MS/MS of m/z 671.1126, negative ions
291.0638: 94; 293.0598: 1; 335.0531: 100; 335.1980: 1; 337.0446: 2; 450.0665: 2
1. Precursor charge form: [2M-H]-
2. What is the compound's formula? C15H16N2O3S2
3. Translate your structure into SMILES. O=C(O)c1ccc(C(=O)NC2(c3nc(C)cs3)CCCC2)s1
4. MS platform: Bruker timsTOF Pro 2
5. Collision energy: 20 eV
6. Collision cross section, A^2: 257.9
